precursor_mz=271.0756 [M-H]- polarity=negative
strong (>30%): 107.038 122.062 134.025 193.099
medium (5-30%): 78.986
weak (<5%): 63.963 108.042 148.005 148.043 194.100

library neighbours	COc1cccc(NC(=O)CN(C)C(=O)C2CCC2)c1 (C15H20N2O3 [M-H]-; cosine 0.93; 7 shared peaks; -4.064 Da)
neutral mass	272.0831
formula	C11H16N2O4S
precursor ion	C11H15N2O4S-
rdbe	5
smiles	COc1cccc(NC(=O)CN(C)S(C)(=O)=O)c1
instrument	Bruker timsTOF Pro 2
collision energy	20/40/60 eV combined
ccs	161.8
